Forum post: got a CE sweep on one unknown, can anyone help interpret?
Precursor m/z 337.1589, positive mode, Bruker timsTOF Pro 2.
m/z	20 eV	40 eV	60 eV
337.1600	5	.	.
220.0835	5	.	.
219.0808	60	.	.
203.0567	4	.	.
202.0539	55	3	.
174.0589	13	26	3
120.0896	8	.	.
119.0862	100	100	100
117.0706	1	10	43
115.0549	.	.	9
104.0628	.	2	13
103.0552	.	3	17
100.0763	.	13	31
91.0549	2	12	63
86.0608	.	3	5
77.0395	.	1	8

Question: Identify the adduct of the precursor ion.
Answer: [M+H]+
Question: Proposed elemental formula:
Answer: C17H24N2O3S
Question: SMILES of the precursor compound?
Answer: N(C(=O)CSCC(=O)N1CCOCC1)C(C)c1ccc(C)cc1
